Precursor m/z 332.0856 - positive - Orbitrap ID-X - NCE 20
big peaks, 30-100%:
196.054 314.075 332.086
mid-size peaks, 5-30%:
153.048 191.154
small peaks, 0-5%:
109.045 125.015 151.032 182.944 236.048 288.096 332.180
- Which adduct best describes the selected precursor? [M+H]+
- Molecular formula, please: C16H14FN3O2S
- Candidate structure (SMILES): Cc1nc2scc(C)n2c(=O)c1NC(=O)Cc1ccc(F)cc1
